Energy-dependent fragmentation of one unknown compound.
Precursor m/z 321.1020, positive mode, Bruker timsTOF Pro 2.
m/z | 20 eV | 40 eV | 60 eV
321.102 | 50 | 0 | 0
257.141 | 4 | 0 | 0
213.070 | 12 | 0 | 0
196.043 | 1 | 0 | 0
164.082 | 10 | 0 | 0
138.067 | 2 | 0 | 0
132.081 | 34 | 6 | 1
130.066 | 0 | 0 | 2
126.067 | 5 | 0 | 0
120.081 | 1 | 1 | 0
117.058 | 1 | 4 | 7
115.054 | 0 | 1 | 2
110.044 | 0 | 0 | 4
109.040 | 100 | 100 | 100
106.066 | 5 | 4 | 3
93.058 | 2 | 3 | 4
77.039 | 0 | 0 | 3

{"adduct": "[M+H]+", "fragments": "213.070 C9H13N2O2S+; 109.040 C5H5N2O+", "formula": "C14H16N4O3S", "smiles": "C1C(S(=O)(=O)Nc2ccccc2)CN1C(=O)c1cc(C)n[nH]1"}
